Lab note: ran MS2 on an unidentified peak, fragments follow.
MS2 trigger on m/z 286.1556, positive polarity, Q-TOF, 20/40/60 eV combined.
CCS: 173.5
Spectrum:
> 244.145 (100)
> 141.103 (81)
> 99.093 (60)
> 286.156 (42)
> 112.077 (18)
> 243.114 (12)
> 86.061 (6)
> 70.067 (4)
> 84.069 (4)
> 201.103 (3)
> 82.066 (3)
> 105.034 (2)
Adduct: [M+H]+
Neutral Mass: 285.1477
Precursor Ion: C16H20N3O2+
Formula: C16H19N3O2
Smiles: CC(=O)N1CCN(Cc2cc(-c3ccccc3)on2)CC1
